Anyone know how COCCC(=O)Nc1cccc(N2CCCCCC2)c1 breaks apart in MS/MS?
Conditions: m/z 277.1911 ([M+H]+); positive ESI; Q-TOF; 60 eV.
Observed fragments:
strong (>30%): 92.0503 [C6H6N+] 93.0578 [C6H7N+] 104.0502 [C7H6N+] 108.0690 [C6H8N2+] 109.0764 121.0767 [C7H9N2+] 133.0768 [C8H9N2+]
medium (5-30%): 77.0396 [C6H5+] 94.0652 [C6H8N+] 117.0579 [C8H7N+] 118.0656 [C8H8N+]
CCS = 172.5
